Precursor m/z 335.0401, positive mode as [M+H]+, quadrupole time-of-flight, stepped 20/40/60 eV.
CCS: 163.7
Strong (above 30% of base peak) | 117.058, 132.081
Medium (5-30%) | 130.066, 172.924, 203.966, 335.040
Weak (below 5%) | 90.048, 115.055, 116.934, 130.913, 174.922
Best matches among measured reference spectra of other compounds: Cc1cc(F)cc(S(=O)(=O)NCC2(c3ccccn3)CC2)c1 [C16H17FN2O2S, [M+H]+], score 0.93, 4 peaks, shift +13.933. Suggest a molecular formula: C15H15BrN2O2. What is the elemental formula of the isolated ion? C15H16BrN2O2+. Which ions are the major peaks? 203.966 C6H7BrNO2+; 172.924 C5H2BrO2+; 132.081 C9H10N+; 130.066 C9H8N+; 117.058 C8H7N+. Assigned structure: N(C)(C(=O)c1ccoc1Br)C1CCCc2cccnc21. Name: 2-bromo-N-methyl-N-(5,6,7,8-tetrahydroquinolin-8-yl)furan-3-carboxamide.
